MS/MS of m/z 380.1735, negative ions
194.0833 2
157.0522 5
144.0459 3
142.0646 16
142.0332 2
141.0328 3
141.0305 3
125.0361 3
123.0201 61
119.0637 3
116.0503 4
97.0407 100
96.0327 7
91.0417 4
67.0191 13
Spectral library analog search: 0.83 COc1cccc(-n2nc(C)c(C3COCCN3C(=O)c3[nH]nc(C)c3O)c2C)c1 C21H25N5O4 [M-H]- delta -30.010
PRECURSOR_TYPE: [M-H]-
exact_mass_neutral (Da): 381.1801
What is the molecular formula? C20H23N5O3
Determine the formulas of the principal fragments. 142.0646 C10H8N-; 123.0201 C5H3N2O2-; 97.0407 C4H5N2O-
Canonical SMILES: Cc1n[nH]c(C(=O)N2CCOCC2c2c(C)nn(-c3ccccc3)c2C)c1O
Instrument: Bruker timsTOF Pro 2
Which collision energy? 60 eV
Collision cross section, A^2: 196.7
